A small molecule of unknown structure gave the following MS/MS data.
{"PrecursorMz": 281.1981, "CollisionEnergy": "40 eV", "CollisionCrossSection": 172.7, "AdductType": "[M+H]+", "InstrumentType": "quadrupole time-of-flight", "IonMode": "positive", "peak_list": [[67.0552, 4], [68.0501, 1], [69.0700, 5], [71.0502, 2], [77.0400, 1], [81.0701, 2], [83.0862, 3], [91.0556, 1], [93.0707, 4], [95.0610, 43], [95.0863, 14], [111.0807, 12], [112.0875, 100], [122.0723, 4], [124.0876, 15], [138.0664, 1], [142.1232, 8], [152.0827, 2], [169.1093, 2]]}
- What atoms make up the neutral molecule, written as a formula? C14H24N4O2
- Any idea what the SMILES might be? Cc1n[nH]c(C)c1NC(=O)CNC(C)C1CCOCC1
